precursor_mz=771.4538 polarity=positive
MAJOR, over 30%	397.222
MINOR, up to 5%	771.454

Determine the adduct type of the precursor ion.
[2M+Na]+
MolecularFormula:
C20H30N4O3
Instrument:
Bruker timsTOF Pro 2
Energy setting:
stepped 20/40/60 eV
CCS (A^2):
269.7
